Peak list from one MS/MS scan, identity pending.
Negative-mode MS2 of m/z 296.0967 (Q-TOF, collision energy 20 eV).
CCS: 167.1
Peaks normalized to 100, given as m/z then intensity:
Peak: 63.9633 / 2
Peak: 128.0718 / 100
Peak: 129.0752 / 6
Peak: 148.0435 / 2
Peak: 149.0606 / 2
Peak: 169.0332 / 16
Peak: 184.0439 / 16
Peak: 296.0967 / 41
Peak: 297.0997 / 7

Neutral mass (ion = [M-H]-): 296.0967 + 1.0073 = 297.1040 Da.
Q: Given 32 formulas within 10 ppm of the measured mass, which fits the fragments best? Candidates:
C14H19NO4S +1.7 ppm, 94%
C11H20FNO5S -2.2 ppm, 93%
C9H20ClN5O2S +4.6 ppm, 94%
C8H20N5O3PS +5.1 ppm, 94%
C12H18F3NO2S +9.9 ppm, 94%
Coverage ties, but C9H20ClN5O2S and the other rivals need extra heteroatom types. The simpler C14H19NO4S is right (+1.7 ppm; RDBE 6).
Annotated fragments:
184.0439 C8H10NO2S-, loss of C6H8O2
169.0332 C8H9O2S-, loss of C6H9NO2
128.0718 C6H10NO2-, loss of C8H8O2S
Verdict: Cc1ccccc1CS(=O)(=O)NC1(C(=O)O)CCCC1 (formula C14H19NO4S).
